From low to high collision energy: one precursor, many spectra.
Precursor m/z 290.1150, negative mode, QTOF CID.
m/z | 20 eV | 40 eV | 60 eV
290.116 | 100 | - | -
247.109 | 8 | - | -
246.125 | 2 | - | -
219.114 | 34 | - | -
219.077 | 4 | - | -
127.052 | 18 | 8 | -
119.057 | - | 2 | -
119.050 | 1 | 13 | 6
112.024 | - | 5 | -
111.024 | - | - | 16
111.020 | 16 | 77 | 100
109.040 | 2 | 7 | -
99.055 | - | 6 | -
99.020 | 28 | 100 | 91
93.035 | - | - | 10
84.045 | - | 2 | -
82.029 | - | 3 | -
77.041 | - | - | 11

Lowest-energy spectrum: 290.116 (C14H16N3O4-) on top. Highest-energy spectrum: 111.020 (C4H3N2O2-) on top.
Precursor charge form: [M-H]-. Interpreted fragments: 219.114 C12H15N2O2-, 127.052 C5H7N2O2-, 119.050 C8H7O-, 111.020 C4H3N2O2-, 99.020 C3H3N2O2-, 77.041 C6H5-. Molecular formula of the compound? C14H17N3O4. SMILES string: O=C(CCC1NC(=O)NC1=O)NC1CCCc2occc21.
